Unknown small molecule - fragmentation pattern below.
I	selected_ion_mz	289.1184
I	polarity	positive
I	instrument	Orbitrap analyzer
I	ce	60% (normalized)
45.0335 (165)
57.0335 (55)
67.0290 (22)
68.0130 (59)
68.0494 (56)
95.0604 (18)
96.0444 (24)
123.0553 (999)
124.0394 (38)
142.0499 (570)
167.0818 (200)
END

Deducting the [M+H]+ adduct from the precursor gives 289.1184 - 1.0073 = 288.1111 Da.
Formula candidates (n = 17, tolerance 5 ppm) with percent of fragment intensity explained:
C15H16N2O4 +0.4 ppm, 100%
C12H17FN2O5 -3.6 ppm, 100%
C9H17N6O3P +4.0 ppm, 100%
Result: C15H16N2O4 (+0.4 ppm, RDBE 9). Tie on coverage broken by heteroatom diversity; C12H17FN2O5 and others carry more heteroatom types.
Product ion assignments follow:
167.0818 C8H11N2O2+, loss of C7H6O2
123.0553 C6H7N2O+, loss of C9H10O3
68.0494 C4H6N+, loss of C11H11NO4
68.0130 C3H2NO+, loss of C12H15NO3
45.0335 C2H5O+, loss of C13H12N2O3
These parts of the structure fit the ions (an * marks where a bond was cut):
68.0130 *c1ncoc1*
In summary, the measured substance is CCc1ocnc1C(=O)N1CCOc2cc(O)ccc2C1, of composition C15H16N2O4.
